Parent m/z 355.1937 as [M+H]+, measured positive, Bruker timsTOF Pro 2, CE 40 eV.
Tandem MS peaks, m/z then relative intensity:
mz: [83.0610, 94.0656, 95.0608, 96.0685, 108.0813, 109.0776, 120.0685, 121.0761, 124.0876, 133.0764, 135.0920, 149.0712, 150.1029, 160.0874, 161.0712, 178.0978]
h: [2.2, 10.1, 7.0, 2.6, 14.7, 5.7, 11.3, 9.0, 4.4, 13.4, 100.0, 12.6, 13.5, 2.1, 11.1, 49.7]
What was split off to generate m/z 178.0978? C11H12FN. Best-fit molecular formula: C20H23FN4O. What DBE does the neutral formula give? 11. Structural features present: amide, secondary amine, benzene ring, pyrrolidine, imidazole, aryl fluoride. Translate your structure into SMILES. Cn1cnc(C2CNCC2C(=O)N2CC3(CCC3)c3c(F)cccc32)c1.
